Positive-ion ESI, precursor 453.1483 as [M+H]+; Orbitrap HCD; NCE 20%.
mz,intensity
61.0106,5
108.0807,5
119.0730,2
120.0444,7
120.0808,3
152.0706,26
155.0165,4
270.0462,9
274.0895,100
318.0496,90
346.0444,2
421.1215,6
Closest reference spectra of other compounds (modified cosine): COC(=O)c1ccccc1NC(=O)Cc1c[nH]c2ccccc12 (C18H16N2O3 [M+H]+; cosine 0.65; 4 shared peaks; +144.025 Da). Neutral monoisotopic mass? 452.1406. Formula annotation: C24H24N2O5S.
